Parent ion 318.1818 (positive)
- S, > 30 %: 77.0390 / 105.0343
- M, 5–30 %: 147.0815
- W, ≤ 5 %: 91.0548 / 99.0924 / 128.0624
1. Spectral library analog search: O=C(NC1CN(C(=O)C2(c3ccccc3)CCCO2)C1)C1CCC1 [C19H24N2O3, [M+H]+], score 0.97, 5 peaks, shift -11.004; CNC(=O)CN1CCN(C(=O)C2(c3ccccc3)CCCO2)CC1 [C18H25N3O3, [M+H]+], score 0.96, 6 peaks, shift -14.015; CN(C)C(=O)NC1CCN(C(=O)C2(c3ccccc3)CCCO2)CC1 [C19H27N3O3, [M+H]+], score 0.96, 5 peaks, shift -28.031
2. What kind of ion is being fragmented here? [M+H]+
3. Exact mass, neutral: 317.1739
4. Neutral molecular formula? C17H23N3O3
5. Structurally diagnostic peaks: 77.0390 = phenyl
6. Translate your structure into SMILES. O=C(N)CN1CCN(C(=O)C2(c3ccccc3)CCCO2)CC1
7. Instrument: Bruker timsTOF Pro 2
8. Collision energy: 60 eV
9. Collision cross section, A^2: 176.7
